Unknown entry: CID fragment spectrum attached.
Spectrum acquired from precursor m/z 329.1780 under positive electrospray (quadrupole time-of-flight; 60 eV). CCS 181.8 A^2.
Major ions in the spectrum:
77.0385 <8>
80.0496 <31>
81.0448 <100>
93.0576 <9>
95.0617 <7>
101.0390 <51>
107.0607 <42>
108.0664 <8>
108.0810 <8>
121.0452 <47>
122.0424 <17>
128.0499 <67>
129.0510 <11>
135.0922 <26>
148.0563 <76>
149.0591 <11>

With [M+H]+ as the ion type, we get M = 329.1780 - 1.0073 = 328.1707.
Formula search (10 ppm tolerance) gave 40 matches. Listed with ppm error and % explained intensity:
C15H22F2N4O2 -1.1 ppm, 85%
C18H21FN4O +2.4 ppm, 93%
C11H18F2N10 +7.1 ppm, 95%
Tie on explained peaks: C18H21FN4O vs C11H18F2N10. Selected C18H21FN4O at +2.4 ppm, RDBE 10.
Fragment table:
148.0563 C9H7FN+, loss of C9H15N3O
128.0499 C9H6N+, loss of C9H16FN3O
121.0452 C8H6F+, loss of C10H16N4O
101.0390 C8H5+, loss of C10H17FN4O
81.0448 C4H5N2+, loss of C14H17FN2O
Each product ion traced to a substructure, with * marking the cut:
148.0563 *C(C)c1ccc(C#N)c(F)c1
128.0499 *c1cc(C(*)C)ccc1C#N
121.0452 *c1ccc(C(*)C)cc1F
81.0448 *C(*)c1ccn[nH]1
Formula C18H21FN4O - structure CC(NCC1CCCOC1c1ccn[nH]1)c1ccc(C#N)c(F)c1.
